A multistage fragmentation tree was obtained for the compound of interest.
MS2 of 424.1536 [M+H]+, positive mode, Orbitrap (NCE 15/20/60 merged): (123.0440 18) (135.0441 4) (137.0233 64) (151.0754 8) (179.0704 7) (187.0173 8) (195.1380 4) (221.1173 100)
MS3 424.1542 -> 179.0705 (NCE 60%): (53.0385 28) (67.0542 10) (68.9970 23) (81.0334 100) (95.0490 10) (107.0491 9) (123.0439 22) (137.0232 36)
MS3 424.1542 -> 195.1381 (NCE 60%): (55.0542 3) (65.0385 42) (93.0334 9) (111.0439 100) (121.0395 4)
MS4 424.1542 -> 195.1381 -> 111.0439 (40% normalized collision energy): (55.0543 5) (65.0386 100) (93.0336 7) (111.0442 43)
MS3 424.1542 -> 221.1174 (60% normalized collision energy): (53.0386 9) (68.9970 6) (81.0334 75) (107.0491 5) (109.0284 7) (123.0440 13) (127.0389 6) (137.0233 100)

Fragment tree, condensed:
C19H26N3O6S+ -(C9H15N3O3S)-> C10H11O3+
C19H26N3O6S+ -(C7H7N3O4S)-> C12H19O2+
C19H26N3O6S+ -(C6H9N3O3S)-> C13H17O3+
1. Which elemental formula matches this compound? C19H25N3O6S
2. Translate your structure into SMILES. C1COc2c(S(=O)(=O)NC(=O)c3ccc(OCCC)cc3OCCC)cnn2C1
